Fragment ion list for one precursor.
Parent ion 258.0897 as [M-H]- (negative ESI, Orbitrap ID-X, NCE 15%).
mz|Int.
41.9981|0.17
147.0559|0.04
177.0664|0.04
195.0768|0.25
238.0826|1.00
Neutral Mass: 259.0968
Precursor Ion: C10H13FN3O4-
Diagnostic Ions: 41.9981 = cyanate
Formula: C10H14FN3O4
Rdbe: 5
Smiles: CC1(F)C(O)C(CO)OC1n1ccc(N)nc1=O
